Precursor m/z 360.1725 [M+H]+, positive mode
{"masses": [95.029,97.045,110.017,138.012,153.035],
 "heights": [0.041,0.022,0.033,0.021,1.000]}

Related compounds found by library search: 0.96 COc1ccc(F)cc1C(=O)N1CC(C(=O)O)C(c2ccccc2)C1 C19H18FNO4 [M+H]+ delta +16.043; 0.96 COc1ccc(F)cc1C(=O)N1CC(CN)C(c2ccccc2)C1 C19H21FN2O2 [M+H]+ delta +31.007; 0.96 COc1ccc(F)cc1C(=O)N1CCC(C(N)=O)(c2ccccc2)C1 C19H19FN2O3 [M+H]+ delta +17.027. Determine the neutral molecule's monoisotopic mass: 359.1645. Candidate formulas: C19H22FN3O3 (+2.0 ppm), C16H29ClF3NS (-2.5 ppm), C15H21N9S (+3.2 ppm), C16H32Cl2FNS (+9.9 ppm); 66 CHNOPSFCl formulas within 10 ppm. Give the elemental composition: C19H22FN3O3. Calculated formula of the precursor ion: C19H23FN3O3+. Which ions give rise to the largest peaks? 153.035 C8H6FO2+; 95.029 C6H4F+. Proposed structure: CCc1nnc(C23CCCC2CN(C(=O)c2cc(F)ccc2OC)C3)o1. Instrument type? Bruker timsTOF Pro 2. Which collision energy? 40 eV. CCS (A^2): 181.3.
